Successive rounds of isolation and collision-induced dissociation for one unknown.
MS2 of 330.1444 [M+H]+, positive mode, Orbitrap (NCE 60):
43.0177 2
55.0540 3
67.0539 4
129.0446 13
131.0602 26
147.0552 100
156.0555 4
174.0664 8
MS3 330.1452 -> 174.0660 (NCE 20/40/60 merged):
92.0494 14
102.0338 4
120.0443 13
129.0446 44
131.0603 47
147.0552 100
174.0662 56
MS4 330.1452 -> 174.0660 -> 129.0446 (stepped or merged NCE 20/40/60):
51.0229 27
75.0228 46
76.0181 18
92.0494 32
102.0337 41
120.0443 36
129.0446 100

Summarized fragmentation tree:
C17H20N3O4+ -(C8H12O3)-> C9H8N3O+ -(CH3NO)-> C8H5N2+
Formula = C17H19N3O4
Smiles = O=C(O)CCN(C(=O)c1nccc2cccnc12)C1CCOCC1
